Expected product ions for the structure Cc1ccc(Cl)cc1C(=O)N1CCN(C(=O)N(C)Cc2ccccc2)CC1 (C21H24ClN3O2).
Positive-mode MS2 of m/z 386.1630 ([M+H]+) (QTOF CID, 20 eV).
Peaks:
Peak m/z,Abundance
91.0543,100
153.0107,8
237.0796,10
239.0825,5
294.1005,7
329.1424,20
386.1639,10
